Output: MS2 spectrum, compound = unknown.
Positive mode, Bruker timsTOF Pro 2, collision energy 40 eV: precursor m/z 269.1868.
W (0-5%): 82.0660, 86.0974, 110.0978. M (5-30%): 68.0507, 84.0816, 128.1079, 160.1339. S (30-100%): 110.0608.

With [M+H]+ as the ion type, we get M = 269.1868 - 1.0073 = 268.1795.
10 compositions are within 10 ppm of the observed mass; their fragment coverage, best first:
C14H24N2O3 +3.1 ppm, 100%
C12H21FN6 -6.2 ppm, 92%
C7H24N8OS +0.5 ppm, 20%
m/z 160.1339 cannot arise from C12H21FN6, but from C14H24N2O3 it is readily C8H18NO2+.
Selected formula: C14H24N2O3 (error +3.1 ppm, RDBE 4).
Key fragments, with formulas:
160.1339 C8H18NO2+, loss of C6H7NO
128.1079 C7H14NO+, loss of C7H11NO2
110.0608 C6H8NO+, loss of C8H17NO2
86.0974 C5H12N+, loss of C9H13NO3
84.0816 C5H10N+, loss of C9H15NO3
68.0507 C4H6N+, loss of C10H19NO3
Fragmentation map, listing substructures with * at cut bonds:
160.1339 *N1CC(COC)OC(C)(C)C1
110.0608 *Cc1c(C)noc1C
This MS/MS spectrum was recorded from COCC1CN(Cc2c(C)noc2C)CC(C)(C)O1, which has the formula C14H24N2O3.
